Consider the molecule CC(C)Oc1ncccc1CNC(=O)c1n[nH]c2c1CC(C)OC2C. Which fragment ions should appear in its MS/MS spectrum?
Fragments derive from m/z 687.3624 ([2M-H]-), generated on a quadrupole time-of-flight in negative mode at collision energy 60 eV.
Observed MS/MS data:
strong (>30%): 343.1784 [C18H23N4O3-] 299.1517 [C16H19N4O2-] 194.0921 [C9H12N3O2-] 150.0666 [C7H8N3O-]
medium (5-30%): 107.0606 [C6H7N2-] 239.0953 [C13H11N4O-]
CCS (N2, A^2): 271.1
